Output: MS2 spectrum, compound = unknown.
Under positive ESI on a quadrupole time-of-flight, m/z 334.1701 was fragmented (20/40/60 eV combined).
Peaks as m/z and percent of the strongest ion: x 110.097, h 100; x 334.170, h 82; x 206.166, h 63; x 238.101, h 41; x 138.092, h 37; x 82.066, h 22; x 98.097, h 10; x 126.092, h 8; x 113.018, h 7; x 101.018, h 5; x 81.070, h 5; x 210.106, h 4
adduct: [M+H]+
formula: C16H23N5OS
name: 2-{2-[(3,5-dimethyl-1H-pyrazol-1-yl)methyl]piperidin-1-yl}-N-(1,3-thiazol-2-yl)acetamide
smiles: Cc1cc(C)n(CC2CCCCN2CC(=O)Nc2nccs2)n1
